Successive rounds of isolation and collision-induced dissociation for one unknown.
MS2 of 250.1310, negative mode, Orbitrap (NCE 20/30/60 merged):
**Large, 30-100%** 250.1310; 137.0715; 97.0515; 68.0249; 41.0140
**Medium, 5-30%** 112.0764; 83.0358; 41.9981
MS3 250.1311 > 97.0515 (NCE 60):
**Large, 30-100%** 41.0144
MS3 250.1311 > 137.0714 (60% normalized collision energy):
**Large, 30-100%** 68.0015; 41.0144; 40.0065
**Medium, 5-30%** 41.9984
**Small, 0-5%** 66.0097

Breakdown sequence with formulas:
C11H16N5O2- -(C8H11NO2)-> C3H5N4-
What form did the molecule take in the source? [M-H]-
Which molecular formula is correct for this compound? C11H17N5O2
Connectivity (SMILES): CNC(=O)Cn1cnc(NC(=O)CCC2CC2)n1
